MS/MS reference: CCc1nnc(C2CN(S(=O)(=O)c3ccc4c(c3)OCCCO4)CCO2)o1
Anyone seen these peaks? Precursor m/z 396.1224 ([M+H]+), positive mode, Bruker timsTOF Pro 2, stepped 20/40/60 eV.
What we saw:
# High (30-100%)
149.060 [C9H9O2+] / 396.123 [C17H22N3O6S+]
# Mid (5-30%)
107.014 [C6H3O2+] / 165.055 / 177.066 / 213.023 [C9H9O4S+]
# Low (0-5%)
77.039 [C6H5+] / 91.055 [C7H7+] / 121.029 [C7H5O2+] / 166.098 [C8H12N3O+] / 182.093 [C8H12N3O2+]
